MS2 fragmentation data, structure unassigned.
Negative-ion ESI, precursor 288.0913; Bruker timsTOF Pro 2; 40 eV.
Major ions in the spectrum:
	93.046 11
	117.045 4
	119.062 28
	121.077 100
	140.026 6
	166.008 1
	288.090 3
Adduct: [M-H]-
Formula: C15H16ClN3O
Smiles: O=C(Nc1ccc(C)c(Cl)c1)c1[nH]nc2c1CCCC2
